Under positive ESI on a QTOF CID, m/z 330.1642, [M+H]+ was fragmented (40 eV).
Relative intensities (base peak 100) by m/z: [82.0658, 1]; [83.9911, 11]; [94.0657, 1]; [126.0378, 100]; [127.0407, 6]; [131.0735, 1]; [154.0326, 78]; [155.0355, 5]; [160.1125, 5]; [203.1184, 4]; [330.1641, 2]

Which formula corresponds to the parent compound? C18H23N3OS. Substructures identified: amide; pyridine; piperidine; thiazole. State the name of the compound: 2-({1-[2-(propan-2-yl)-1,3-thiazole-5-carbonyl]piperidin-4-yl}methyl)pyridine. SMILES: CC(C)c1ncc(C(=O)N2CCC(Cc3ccccn3)CC2)s1.
